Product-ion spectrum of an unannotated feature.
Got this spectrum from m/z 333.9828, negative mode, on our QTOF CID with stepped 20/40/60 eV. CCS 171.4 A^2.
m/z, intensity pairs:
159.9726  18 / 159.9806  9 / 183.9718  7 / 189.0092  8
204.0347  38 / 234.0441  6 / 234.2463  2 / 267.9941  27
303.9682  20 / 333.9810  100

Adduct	[M-H]-
Formula	C11H11Cl2N3O3S
Smiles	Cn1c(CO)cnc1S(=O)(=O)Cc1ncc(Cl)cc1Cl
Name	{2-[(3,5-dichloropyridin-2-yl)methanesulfonyl]-1-methyl-1H-imidazol-5-yl}methanol
